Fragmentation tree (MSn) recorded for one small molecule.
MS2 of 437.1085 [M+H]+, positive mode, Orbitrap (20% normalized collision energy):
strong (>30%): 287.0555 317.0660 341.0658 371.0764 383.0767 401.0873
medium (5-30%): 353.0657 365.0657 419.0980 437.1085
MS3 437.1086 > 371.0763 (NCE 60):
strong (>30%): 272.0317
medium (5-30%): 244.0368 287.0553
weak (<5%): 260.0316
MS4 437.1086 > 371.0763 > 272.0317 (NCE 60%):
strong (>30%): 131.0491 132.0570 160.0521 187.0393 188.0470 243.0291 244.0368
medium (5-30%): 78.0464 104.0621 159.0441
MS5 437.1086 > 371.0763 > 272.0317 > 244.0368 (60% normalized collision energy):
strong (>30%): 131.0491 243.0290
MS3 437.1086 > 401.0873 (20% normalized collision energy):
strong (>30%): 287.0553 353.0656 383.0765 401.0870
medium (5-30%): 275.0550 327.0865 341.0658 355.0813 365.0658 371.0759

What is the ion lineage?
C20H21O11+ -(CH6O3)-> C19H15O8+ -(C5H7O2)-> C14H8O6+ -(CO)-> C13H8O5+
C20H21O11+ -(H4O2)-> C20H17O9+
{"formula": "C20H20O11", "class": "1-benzopyrans", "smiles": "COc1c(O)ccc2c(=O)c3c(O)c(C4OC(CO)C(O)C(O)C4O)c(O)cc3oc12", "name": "Irisxanthone"}
